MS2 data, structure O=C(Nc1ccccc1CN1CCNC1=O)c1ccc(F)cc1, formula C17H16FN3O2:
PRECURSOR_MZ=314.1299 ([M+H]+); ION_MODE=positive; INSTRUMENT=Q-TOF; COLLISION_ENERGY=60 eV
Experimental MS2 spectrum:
# big peaks (above 30% of base peak)
95.029 [C6H4F+] / 123.025 [C7H4FO+]
# mid-size peaks (5-30%)
74.016 / 75.023 [C6H3+] / 77.038 [C6H5+] / 104.050 [C7H6N+] / 132.045
# small peaks (below 5%)
174.103 [C10H12N3+]
